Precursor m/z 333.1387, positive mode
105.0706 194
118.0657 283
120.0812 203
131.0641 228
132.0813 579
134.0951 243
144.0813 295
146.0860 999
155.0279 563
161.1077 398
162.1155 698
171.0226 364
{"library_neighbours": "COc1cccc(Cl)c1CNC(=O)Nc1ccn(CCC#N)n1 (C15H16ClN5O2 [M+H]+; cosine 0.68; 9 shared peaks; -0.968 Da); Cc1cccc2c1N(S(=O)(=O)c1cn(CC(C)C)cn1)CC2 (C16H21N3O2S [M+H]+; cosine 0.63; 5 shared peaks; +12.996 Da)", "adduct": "[M+H]+", "formula": "C16H20N4O2S", "fragments": "162.1155 C10H14N2+, 155.0279 C6H7N2OS+, 132.0813 C9H10N+", "groups": "aniline nitrogen, sulfonamide, benzene ring, imidazole", "smiles": "CN1CCN(S(=O)(=O)c2cnc3n2CCC3)Cc2ccccc21", "instrument": "Bruker timsTOF Pro 2", "collision_energy": "40 eV", "ccs": "172.8"}
